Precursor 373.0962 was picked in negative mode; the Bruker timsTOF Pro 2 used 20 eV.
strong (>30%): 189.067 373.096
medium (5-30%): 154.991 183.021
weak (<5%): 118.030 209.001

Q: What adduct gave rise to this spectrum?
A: [M-H]-
Q: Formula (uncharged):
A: C19H19ClN2O4
Q: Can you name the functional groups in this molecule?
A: amide; benzene ring; aryl chloride
Q: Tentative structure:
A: CCNC(=O)c1cccc(NC(=O)Cc2cc(Cl)c3c(c2)OCCO3)c1
